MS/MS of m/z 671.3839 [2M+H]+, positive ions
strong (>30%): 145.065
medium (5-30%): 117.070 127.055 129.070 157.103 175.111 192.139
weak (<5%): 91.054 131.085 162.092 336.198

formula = C22H25NO2
fragments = 192.139 C12H18NO+, 145.065 C10H9O+, 129.070 C10H9+, 127.055 C10H7+, 117.070 C9H9+
diagnostic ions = 91.054 = benzyl/tropylium
smiles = C1COCCC1(CNC(=O)C1CC1c1ccccc1)c1ccccc1
name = 2-phenyl-N-[(4-phenyloxan-4-yl)methyl]cyclopropane-1-carboxamide
instrument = Bruker timsTOF Pro 2
collision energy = 60 eV
ccs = 267.8
